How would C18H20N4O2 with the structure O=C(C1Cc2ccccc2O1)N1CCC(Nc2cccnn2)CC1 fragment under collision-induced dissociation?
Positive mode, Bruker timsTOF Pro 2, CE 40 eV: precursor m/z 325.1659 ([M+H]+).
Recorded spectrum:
119.0495|100 = C8H7O+;
91.0543|59 = C7H7+;
84.0808|53 = C5H10N+;
96.0557|41 = C4H6N3+;
162.1030|7 = C9H12N3+;
108.0558|6 = C5H6N3+;
148.0878|6 = C8H10N3+;
82.0650|5 = C5H8N+;
325.1665|5 = C18H21N4O2+;
134.0710|4 = C7H8N3+;
179.1296|4 = C9H15N4+;
147.0439|2 = C9H7O2+;
205.1078|2 = C10H13N4O+;
110.0603|2 = C6H8NO+;
230.1179|2 = C14H16NO2+
Ion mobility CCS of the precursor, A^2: 167.2
